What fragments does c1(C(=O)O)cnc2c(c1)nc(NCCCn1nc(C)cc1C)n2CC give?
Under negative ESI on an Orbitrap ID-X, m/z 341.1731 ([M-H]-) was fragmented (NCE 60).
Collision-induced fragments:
abundant, above 30% of base peak: 95.0610 [C5H7N2-] | less abundant, 5-30%: 177.0414 [C7H5N4O2-]	173.0829 [C9H9N4-]	145.0515 [C7H5N4-]	133.0516 [C6H5N4-]	132.0437 [C6H4N4-] | low abundance, below 5%: 189.0415 [C8H5N4O2-]	176.0336 [C7H4N4O2-]
